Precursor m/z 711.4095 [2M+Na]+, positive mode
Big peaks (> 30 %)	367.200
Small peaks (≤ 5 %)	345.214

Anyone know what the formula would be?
C20H28N2O3
Which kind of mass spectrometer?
Bruker timsTOF Pro 2
Which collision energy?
20 eV
Collision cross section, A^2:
275.9
